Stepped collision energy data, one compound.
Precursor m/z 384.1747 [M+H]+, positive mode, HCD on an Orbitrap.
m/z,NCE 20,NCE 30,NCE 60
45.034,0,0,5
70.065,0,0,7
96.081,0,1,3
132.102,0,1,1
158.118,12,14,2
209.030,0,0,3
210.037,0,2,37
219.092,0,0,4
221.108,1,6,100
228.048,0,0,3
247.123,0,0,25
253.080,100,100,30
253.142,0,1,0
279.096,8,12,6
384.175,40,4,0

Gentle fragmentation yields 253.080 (C15H13N2S+) as the main ion, while stronger fragmentation makes 221.108 (C15H13N2+) the main ion.
- Identify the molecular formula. C21H25N3O2S
- Canonical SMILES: OCCOCCN1CCN(C2=Nc3ccccc3Sc3ccccc32)CC1
- Compound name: quetiapine
